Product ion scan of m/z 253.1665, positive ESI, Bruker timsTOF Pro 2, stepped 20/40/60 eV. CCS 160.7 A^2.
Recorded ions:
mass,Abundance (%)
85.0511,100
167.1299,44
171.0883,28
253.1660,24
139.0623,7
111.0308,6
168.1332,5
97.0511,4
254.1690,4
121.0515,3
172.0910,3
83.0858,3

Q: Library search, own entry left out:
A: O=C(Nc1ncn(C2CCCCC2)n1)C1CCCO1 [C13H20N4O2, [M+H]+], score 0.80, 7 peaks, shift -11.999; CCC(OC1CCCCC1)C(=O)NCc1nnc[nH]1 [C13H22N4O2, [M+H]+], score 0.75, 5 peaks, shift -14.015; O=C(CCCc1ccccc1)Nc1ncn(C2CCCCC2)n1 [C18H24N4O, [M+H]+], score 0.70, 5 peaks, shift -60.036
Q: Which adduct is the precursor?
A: [M+H]+
Q: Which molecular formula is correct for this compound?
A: C12H20N4O2
Q: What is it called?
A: N-(1-cyclohexyl-1H-1,2,4-triazol-3-yl)-3-methoxypropanamide
Q: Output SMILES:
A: COCCC(=O)Nc1ncn(C2CCCCC2)n1
